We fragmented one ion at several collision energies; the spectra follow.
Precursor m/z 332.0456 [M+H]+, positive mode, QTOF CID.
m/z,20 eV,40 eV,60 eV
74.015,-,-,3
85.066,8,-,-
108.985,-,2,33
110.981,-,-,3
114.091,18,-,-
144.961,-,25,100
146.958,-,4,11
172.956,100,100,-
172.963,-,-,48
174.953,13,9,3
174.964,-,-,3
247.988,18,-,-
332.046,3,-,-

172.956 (C7H3Cl2O+) dominates at low energy and 144.961 (C6H3Cl2+) at high energy.
FORMULA: C14H15Cl2NO4
SMILES: O=C(O)CN(C(=O)c1ccc(Cl)c(Cl)c1)C1CCOCC1
NAME: 2-[1-(3,4-dichlorophenyl)-N-(oxan-4-yl)formamido]acetic acid
